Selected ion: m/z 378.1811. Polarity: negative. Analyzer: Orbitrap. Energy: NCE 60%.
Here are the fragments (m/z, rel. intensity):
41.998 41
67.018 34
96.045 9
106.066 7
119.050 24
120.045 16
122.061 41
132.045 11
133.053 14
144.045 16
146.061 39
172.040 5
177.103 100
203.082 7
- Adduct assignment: [M-H]-
- Neutral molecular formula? C22H25N3O3
- Output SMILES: CN(C)C(=O)Cc1ccc(NC(=O)C2CCCN2C(=O)c2ccccc2)cc1
